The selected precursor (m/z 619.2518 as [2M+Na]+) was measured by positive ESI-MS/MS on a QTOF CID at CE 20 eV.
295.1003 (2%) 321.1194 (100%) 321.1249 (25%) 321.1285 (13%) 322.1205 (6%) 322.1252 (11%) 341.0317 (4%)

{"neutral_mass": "298.1317", "formula": "C17H18N2O3", "rdbe": "10"}
